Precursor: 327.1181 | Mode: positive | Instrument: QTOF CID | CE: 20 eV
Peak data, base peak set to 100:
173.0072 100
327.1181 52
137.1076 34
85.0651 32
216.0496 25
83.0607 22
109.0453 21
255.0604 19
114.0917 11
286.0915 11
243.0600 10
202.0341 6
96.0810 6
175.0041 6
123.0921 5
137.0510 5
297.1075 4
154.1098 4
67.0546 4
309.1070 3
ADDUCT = [M+H]+
FORMULA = C15H19FN2O3S
SMILES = Cc1cc(S(=O)(=O)N(CCC#N)CC2CCOC2)ccc1F
